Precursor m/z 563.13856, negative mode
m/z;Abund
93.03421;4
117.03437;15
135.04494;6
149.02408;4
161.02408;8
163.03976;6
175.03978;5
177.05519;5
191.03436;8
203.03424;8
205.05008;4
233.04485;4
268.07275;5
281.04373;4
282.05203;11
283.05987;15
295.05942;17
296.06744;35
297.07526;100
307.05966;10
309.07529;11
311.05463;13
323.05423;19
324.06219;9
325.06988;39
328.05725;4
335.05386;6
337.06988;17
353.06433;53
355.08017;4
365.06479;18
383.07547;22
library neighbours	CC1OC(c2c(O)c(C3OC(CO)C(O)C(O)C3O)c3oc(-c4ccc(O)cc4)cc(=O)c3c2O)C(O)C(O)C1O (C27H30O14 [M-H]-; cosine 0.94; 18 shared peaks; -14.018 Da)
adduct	[M-H]-
neutral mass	564.1479
formula	C26H28O14
class	Flavonoid glycosides
np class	Shikimates and Phenylpropanoids > Flavonoids > Flavones
smiles	O=c1cc(-c2ccc(O)cc2)oc2c(C3OC(CO)C(O)C(O)C3O)c(O)c(C3OCC(O)C(O)C3O)c(O)c12
name	Corymboside
reported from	Passiflora incarnata, Vicia faba, Vitex polygama, Trigonella foenum-graecum, among others
instrument	Orbitrap ID-X
collision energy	60% (normalized)
